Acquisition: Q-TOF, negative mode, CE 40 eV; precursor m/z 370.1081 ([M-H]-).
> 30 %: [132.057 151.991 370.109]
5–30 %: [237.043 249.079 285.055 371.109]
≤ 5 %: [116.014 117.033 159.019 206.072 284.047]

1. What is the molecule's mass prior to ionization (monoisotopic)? 371.1149
2. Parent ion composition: C18H17ClN5O2-
3. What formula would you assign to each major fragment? 285.055 C14H10ClN4O-, 249.079 C14H9N4O-, 237.043 C11H10ClN2O2-, 151.991 C7H3ClNO-, 132.057 C7H6N3-
4. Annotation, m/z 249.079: C14H9N4O-
5. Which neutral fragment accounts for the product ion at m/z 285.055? C4H7NO
6. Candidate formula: C18H18ClN5O2
7. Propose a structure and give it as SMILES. CCCNC(=O)c1ccc(NC(=O)c2cnc3cnn(C)c3c2)cc1Cl
